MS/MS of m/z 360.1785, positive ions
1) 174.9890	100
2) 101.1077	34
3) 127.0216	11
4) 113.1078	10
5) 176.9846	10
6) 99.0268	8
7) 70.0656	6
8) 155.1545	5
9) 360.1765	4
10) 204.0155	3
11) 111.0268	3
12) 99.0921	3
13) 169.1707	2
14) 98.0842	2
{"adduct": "[M+H]+", "formula": "C16H29N3O2S2", "fragments": "204.0155 C7H10NO2S2+; 174.9890 C6H7O2S2+; 155.1545 C9H19N2+; 113.1078 C6H13N2+; 111.0268 C6H7S+; 101.1077 C5H13N2+; 99.0268 C5H7S+; 70.0656 C4H8N+", "smiles": "c1cc(CC)sc1S(=O)(=O)NCC(C(C)C)N1CCN(C)CC1", "instrument": "Bruker timsTOF Pro 2", "collision_energy": "40 eV", "ccs": "183.7"}
